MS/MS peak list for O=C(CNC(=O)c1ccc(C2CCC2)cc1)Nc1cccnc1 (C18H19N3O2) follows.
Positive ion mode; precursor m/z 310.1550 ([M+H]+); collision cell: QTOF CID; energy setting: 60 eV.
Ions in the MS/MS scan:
77.039:267 95.060:108 102.047:34 103.054:818 107.060:75 131.050:999 159.081:39
